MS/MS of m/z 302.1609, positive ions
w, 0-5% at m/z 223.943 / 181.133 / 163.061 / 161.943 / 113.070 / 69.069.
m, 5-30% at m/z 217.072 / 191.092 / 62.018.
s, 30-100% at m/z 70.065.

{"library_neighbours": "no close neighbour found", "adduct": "[M+H]+", "candidate_formulas": "C15H19N5O2 (-0.8 ppm), C12H23ClF3N3 (+1.2 ppm), C7H21ClFN9O (-1.8 ppm), C10H20ClN9 (+2.0 ppm), C14H23NO6 (+3.6 ppm); 12 CHNOPSFCl formulas within 5 ppm", "formula": "C15H19N5O2", "smiles": "N#Cc1nccnc1OC1CCN(C(=O)NC2CCCC2)C1", "instrument": "Orbitrap ID-X", "collision_energy": "NCE 30%"}
